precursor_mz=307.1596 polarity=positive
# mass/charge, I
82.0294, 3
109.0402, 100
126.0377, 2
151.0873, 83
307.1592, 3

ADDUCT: [M+H]+
NEUTRAL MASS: 306.1514
CANDIDATE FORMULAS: C16H28Cl2O (+2.0 ppm), C15H22N4OS (+2.9 ppm), C17H23ClN2O (+7.9 ppm); 26 CHNOPSFCl formulas within 10 ppm
FORMULA: C15H22N4OS
SMILES: c1c(C(=O)N(C)Cc2ncc(CC)s2)c(C)nn1C(C)C
INSTRUMENT: Bruker timsTOF Pro 2
COLLISION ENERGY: 20/40/60 eV combined
